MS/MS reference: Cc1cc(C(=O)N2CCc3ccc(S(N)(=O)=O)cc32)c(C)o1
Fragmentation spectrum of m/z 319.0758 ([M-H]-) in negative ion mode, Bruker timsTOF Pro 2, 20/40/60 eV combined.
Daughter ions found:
319.0759	100	C15H15N2O4S-
197.0397	53	C8H9N2O2S-
304.0526	14	C14H12N2O4S-
79.9815	11	H2NO2S-
277.0663	8	C13H13N2O3S-
181.0209	8	C8H7NO2S-
133.0771	6
195.0237	4	C8H7N2O2S-
117.0583	4	C8H7N-
301.0656	3	C15H13N2O3S-
261.0343	3	C12H9N2O3S-
213.1033	3
131.0619	2
Collision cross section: 174.8
